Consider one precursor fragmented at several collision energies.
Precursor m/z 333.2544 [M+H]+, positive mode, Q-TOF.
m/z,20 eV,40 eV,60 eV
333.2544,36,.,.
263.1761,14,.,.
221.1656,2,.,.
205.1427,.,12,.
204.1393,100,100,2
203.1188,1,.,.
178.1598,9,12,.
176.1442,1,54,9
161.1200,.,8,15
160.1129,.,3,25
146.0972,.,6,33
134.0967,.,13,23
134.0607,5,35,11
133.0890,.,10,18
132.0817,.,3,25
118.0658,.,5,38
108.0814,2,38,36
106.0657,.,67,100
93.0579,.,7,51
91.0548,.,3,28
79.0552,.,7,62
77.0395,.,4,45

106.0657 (C7H8N+) becomes the base peak at high energy, while 204.1393 (C13H18NO+) holds that role at low energy.
- Peak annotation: 263.1761 C15H23N2O2+, 204.1393 C13H18NO+, 178.1598 C12H20N+, 176.1442 C12H18N+, 161.1200 C11H15N+, 160.1129 C11H14N+, 146.0972 C10H12N+, 134.0967 C9H12N+
- Empirical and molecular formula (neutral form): C20H32N2O2
- Inferred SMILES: Cc1c(NC(C)C(C)C)cccc1C(=O)NC1CC(OC(C)C)C1
- What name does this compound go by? 2-methyl-3-[(3-methylbutan-2-yl)amino]-N-[3-(propan-2-yloxy)cyclobutyl]benzamide
